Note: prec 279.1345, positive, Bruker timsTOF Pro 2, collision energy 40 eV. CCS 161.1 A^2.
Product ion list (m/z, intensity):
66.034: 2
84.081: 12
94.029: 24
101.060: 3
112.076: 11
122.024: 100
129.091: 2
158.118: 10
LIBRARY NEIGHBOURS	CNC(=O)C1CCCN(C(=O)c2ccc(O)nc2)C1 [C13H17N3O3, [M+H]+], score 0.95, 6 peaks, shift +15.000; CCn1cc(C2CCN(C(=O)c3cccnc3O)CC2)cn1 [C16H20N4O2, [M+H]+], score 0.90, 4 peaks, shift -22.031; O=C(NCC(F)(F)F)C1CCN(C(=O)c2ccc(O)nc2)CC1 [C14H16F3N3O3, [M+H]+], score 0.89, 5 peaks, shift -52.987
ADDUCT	[M+H]+
FORMULA	C14H18N2O4
SMILES	CCOC(=O)C1CCCN(C(=O)c2cccnc2O)C1
